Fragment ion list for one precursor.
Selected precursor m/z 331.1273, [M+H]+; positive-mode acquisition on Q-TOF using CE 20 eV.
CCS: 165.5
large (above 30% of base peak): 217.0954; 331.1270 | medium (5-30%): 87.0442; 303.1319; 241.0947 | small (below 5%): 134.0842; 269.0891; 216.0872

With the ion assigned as [M+H]+, the free molecule has mass 331.1273 - 1.0073 = 330.1200.
Elemental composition C15H17F3N2O3 (+2.7 ppm, RDBE 7), picked from 66 formulas within 10 ppm.
Fragment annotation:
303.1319 C14H18F3N2O2+, loss of carbon monoxide (CO)
269.0891 C13H12F3N2O+, loss of C2H6O2
241.0947 C12H12F3N2+, loss of C3H6O3
217.0954 C10H12F3N2+, loss of C5H6O3
134.0842 C8H10N2+, loss of C7H8F3O3
87.0442 C4H7O2+, loss of C11H11F3N2O
This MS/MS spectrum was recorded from O=C(C1COCCO1)N1CCN(CC(F)(F)F)c2ccccc21, which has the formula C15H17F3N2O3.
